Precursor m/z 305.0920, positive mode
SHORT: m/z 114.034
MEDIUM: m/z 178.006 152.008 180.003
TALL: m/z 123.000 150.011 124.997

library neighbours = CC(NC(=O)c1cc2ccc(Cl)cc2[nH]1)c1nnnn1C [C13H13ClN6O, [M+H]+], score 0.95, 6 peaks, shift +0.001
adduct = [M+H]+
candidate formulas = C11H12N8OS (-2.5 ppm), C13H13ClN6O (+2.6 ppm), C8H13ClF4N6 (+6.9 ppm), C10H19ClF2N2O2S (+7.7 ppm); 64 CHNOPSFCl formulas within 10 ppm
formula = C13H13ClN6O
fragments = 178.006 C9H5ClNO+, 150.011 C8H5ClN+
smiles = Cn1nnnc1C(C)NC(=O)c1cc2cc(Cl)ccc2[nH]1
instrument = Bruker timsTOF Pro 2
collision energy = 60 eV
ccs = 173.7
